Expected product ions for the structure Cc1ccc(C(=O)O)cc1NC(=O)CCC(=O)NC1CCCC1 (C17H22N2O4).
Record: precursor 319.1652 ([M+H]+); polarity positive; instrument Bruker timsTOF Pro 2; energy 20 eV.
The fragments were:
strong (>30%): 168.1027
medium (5-30%): 100.0399 234.0772
weak (<5%): 216.0665
Collision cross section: 183.6
